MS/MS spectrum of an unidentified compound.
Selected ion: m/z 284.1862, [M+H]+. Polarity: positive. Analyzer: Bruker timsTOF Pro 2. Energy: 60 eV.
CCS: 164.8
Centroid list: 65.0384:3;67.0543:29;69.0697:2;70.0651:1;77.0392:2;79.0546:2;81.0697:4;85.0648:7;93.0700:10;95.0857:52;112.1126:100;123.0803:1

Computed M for [M+H]+: 284.1862 - 1.0073 = 283.1789
A 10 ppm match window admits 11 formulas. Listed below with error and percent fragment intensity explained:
C15H25NO4 +2.0 ppm, 100%
C16H21N5 -2.7 ppm, 100%
C13H22FN5O -6.8 ppm, 100%
C16H26FNS +6.8 ppm, 96%
C15H26ClN3 -9.2 ppm, 100%
Candidates C15H25NO4 and C16H21N5 share identical fragment coverage; final call C15H25NO4 (+2.0 ppm, RDBE 4).
Observed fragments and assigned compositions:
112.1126 C7H14N+, loss of C8H12O4
95.0857 C7H11+, loss of C8H15NO4
93.0700 C7H9+, loss of C8H17NO4
85.0648 C5H9O+, loss of C10H17NO3
67.0543 C5H7+, loss of C10H19NO4
Assign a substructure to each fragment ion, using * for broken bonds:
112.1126 *NC1(*)CCCCCC1
95.0857 *C1(*)CCCCCC1
93.0700 *C1(*)CCCCCC1
85.0648 *C1CCOCC1
Pretty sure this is COC(=O)C1(NC(=O)C2CCOCC2)CCCCCC1 - formula checks out as C15H25NO4.
